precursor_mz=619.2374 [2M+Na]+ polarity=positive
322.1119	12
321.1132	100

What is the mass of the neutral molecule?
298.1230
Composition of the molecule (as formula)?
C16H15FN4O
Instrument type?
Bruker timsTOF Pro 2
Energy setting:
20 eV
CCS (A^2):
237.9
